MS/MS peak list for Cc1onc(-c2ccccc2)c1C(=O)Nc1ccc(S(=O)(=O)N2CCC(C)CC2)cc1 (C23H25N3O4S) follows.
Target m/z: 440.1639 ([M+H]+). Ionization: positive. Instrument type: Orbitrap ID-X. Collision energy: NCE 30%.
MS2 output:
strong (>30%): 341.0580 277.0968 186.0546 98.0961 144.0441
medium (5-30%): 100.1118 440.1609 190.0608
weak (<5%): 293.0913
